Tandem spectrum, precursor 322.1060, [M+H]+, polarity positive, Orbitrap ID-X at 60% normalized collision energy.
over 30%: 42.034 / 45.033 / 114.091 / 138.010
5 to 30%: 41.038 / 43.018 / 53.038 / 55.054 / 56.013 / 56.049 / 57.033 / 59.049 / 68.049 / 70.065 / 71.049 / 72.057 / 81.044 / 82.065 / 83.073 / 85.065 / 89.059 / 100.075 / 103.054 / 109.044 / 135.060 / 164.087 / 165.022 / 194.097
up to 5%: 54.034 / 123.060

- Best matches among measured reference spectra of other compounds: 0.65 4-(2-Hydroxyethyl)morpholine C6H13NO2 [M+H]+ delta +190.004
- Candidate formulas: C8H17F2N3O8 (+1.1 ppm), C14H16ClN5O2 (-1.6 ppm), C9H16ClF4N5O (+2.4 ppm), C13H20ClNO6 (+2.5 ppm), C12H20NO7P (+3.1 ppm); 35 CHNOPSFCl formulas within 5 ppm
- Anyone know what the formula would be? C14H16ClN5O2
- Which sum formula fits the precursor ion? C14H17ClN5O2+
- Major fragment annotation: 114.091 C6H12NO+, 100.075 C5H10NO+, 71.049 C4H7O+, 70.065 C4H8N+, 68.049 C4H6N+, 53.038 C4H5+, 45.033 C2H5O+, 42.034 C2H4N+
- SMILES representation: c1cc(Cl)ccc1-c1nnn(CC(=O)N2CC(C)(OC)C2)n1
